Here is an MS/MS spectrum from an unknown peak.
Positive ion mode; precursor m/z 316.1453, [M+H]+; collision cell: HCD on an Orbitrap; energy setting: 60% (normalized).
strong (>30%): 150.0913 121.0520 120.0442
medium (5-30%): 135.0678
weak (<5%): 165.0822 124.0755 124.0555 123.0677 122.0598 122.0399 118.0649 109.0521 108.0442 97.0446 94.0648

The [M+H]+ assignment implies a neutral mass of 316.1453 - 1.0073 = 315.1380 Da.
Formula: C17H18FN3O2, -0.9 ppm, RDBE 10 (one of 20 candidates at 5 ppm).
My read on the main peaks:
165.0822 C9H10FN2+, loss of C8H9NO2
150.0913 C9H12NO+, loss of C8H7FN2O
135.0678 C8H9NO+, loss of C9H10FN2O
121.0520 C7H7NO+, loss of C10H12FN2O
120.0442 C7H6NO+, loss of C10H13FN2O
Suggested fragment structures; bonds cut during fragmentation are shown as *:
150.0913 *C(C)Nc1ccccc1OC
121.0520 *Nc1ccccc1OC
120.0442 *Nc1ccccc1OC
With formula C17H18FN3O2, the structure that explains the spectrum is COc1ccccc1NC(C)C(=O)NN=Cc1ccc(F)cc1.
